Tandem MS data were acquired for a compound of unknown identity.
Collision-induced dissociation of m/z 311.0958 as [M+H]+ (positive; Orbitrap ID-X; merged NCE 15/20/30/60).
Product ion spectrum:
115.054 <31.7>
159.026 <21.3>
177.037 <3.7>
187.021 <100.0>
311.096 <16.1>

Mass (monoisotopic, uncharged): 310.0888. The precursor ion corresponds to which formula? C16H15N4OS+. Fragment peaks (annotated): 187.021 C11H7OS+; 159.026 C10H7S+. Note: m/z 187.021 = C11H7OS+. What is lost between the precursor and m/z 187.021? C5H8N4. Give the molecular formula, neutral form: C16H14N4OS. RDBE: 12. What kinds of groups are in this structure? amide; benzene ring; thiophene. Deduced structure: O=C(c1ccc(-c2ccsc2)cc1)N1CC(n2nccn2)C1.
